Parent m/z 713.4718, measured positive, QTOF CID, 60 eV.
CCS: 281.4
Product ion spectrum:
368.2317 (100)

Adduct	[2M+Na]+
Formula	C20H31N3O2
Fragments	368.2317 C20H31N3NaO2+
